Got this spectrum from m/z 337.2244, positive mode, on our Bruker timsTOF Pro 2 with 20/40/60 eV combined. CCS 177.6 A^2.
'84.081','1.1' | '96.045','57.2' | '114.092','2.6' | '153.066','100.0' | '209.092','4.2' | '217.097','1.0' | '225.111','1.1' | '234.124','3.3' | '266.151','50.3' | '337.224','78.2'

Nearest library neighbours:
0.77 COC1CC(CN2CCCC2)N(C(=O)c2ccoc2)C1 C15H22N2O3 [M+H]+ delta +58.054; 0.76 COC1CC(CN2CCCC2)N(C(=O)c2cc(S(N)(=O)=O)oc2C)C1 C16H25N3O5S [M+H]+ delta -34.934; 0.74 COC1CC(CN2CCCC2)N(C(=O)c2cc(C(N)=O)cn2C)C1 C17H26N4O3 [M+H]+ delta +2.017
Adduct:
[M+H]+
Formula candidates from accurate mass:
C16H33ClN2O3 (-2.5 ppm), C17H28N4O3 (+2.9 ppm), C14H32N4O3S (-7.1 ppm), C10H25FN10O2 (+7.5 ppm); 18 CHNOPSFCl formulas within 10 ppm
Neutral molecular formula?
C17H28N4O3
Peak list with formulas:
266.151 C13H20N3O3+, 234.124 C12H16N3O2+, 209.092 C10H13N2O3+, 153.066 C7H9N2O2+, 96.045 C5H6NO+
Neutral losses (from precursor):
C4H9N (pyrrolidine) to 266.151
SMILES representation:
C1(CN2CCCC2)CC(OC)CN1Cc1cn(C)c(=O)n(C)c1=O
